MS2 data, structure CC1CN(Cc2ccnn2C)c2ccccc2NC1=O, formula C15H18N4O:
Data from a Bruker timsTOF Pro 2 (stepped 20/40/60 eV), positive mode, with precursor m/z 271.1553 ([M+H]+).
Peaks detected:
92.0508,11;
95.0612,100;
118.0536,5;
119.0611,15;
132.0691,5;
133.0768,36;
176.0949,3;
189.1026,5;
271.1551,6
